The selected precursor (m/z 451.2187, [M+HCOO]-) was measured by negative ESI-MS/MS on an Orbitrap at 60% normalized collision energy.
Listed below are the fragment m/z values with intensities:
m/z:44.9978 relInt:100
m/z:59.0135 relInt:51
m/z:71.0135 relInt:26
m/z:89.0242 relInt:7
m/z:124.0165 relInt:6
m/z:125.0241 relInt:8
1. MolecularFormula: C19H34O9
2. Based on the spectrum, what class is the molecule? Prenol lipids / Terpene glycosides
3. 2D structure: CC(O)C=CC1(O)C(C)C(OC2OC(CO)C(O)C(O)C2O)C(O)CC1(C)C
4. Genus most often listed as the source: Annona
